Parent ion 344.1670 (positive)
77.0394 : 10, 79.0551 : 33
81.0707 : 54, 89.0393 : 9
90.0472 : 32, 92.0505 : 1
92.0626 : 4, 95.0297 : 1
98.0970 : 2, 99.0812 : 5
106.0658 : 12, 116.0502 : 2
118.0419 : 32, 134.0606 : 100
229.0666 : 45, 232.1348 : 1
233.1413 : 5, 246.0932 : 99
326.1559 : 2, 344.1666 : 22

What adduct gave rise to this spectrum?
[M+H]+
Possible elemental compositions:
C20H22FNO3 (+3.9 ppm), C13H30NO5PS (+4.4 ppm), C12H21F4N5O2 (-9.9 ppm); 47 CHNOPSFCl formulas within 10 ppm
What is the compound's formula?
C20H22FNO3
Composition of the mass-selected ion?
C20H23FNO3+
Annotated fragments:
246.0932 C14H13FNO2+; 233.1413 C14H19NO2+; 229.0666 C14H10FO2+; 118.0419 C8H6O+; 99.0812 C6H11O+; 92.0626 C7H8+; 81.0707 C6H9+
Note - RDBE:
10
Structure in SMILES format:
O=C(NC(CCO)C1CC1)c1cccc(COc2cccc(F)c2)c1
Which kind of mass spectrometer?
Bruker timsTOF Pro 2
Which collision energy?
20/40/60 eV combined
Collision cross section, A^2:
183.2
